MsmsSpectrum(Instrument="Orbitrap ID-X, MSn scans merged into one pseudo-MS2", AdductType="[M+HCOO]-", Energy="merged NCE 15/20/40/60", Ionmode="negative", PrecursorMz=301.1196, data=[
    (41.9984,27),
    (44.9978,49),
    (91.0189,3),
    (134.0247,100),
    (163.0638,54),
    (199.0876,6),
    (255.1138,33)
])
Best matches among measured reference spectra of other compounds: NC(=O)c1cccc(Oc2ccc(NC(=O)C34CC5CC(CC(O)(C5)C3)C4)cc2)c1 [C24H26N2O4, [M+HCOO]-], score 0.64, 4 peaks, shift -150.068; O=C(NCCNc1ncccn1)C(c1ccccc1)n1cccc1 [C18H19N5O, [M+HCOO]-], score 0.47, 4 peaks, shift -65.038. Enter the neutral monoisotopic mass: 256.1212. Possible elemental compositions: C7H18ClFN6O (-0.3 ppm), C6H18FN6O2P (+0.4 ppm), C15H16N2O2 (+0.9 ppm), C10H19F3N2S (-2.8 ppm), C12H20ClF3 (+3.3 ppm); 10 CHNOPSFCl formulas within 5 ppm. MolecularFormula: C15H16N2O2. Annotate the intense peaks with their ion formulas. 255.1138 C15H15N2O2-; 199.0876 C12H11N2O-; 163.0638 C9H9NO2-; 134.0247 C7H4NO2-; 41.9984 CNO-. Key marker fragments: 41.9984 = cyanate. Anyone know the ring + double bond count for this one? 9. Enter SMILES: CCC(=O)Nc1cccc(OCc2cccnc2)c1.
